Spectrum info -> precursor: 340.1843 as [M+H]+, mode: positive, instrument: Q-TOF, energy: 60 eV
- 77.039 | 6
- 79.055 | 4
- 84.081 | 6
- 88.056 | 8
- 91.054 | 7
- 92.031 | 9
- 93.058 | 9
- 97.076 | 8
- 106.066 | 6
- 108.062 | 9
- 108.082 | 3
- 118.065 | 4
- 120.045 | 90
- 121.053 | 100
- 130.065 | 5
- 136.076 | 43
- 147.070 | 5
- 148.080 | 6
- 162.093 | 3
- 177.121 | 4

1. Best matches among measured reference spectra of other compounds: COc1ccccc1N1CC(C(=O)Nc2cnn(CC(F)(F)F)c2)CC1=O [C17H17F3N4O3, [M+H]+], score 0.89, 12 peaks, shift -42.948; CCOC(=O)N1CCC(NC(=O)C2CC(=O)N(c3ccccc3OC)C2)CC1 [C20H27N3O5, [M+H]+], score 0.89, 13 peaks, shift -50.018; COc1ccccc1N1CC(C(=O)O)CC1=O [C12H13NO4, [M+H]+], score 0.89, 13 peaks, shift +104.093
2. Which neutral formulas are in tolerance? C15H28F2NO3P (-1.4 ppm), C17H23F2N3O2 (+3.5 ppm), C19H30ClNS (-5.1 ppm); 30 CHNOPSFCl formulas within 10 ppm
3. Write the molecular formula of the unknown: C17H23F2N3O2
4. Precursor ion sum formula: C17H24F2N3O2+
5. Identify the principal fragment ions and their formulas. 121.053 C7H7NO+; 120.045 C7H6NO+; 93.058 C6H7N+
6. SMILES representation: c1cccc(OC)c1N1CCC(N2CCN(CC(F)F)CC2)C1=O
